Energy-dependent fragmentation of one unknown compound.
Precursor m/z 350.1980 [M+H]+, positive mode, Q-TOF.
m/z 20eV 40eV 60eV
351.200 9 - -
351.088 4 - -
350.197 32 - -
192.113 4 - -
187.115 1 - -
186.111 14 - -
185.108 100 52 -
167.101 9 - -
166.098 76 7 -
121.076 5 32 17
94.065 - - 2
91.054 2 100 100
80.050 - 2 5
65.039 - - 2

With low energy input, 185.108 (C12H13N2+) is the prominent product ion; with high energy input, 91.054 (C7H7+) is.
State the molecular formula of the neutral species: C20H23N5O
Structure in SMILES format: c1(C(C)NC(=O)N(C)Cc2ccncc2)cnn(Cc2ccccc2)c1
